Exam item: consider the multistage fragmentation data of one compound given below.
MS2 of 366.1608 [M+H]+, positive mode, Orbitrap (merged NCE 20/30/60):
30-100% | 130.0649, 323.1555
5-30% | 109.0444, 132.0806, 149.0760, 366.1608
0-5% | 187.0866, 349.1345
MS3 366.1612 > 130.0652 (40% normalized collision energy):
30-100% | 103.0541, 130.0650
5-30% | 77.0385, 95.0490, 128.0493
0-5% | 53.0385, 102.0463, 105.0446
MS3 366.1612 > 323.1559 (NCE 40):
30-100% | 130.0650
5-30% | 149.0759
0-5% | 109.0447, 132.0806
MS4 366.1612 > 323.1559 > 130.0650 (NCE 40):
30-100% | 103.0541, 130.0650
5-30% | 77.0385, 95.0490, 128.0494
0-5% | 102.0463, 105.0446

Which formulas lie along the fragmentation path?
C21H21FN3O2+ -(C12H13FN2O2)-> C9H8N+
C21H21FN3O2+ -(CHNO)-> C20H20FN2O+ -(C11H12FNO)-> C9H8N+
Determine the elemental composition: C21H20FN3O2
Structure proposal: c1(C(N)=O)cn(CC(=O)N2CCCC2c2ccc(F)cc2)c2ccccc12
